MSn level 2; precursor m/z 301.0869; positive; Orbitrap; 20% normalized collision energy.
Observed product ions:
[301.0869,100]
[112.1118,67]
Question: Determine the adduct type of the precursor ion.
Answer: [M+H]+
Question: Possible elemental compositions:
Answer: C14H18Cl2N2O (0.0 ppm), C9H17FN2O6S (+1.6 ppm), C12H14ClFN4O2 (+2.3 ppm), C12H22ClFOS2 (+3.9 ppm); 28 CHNOPSFCl formulas within 5 ppm
Question: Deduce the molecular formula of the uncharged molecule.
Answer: C14H18Cl2N2O
Question: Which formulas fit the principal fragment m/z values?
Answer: 112.1118 C7H14N+
Question: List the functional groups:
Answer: amide, tertiary amine, benzene ring, piperidine, aryl chloride
Question: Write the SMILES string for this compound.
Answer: C1CN(CC(=O)Nc2cc(Cl)cc(Cl)c2)CCC1C
Question: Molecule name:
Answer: N-(3,5-dichlorophenyl)-2-(4-methylpiperidin-1-yl)acetamide
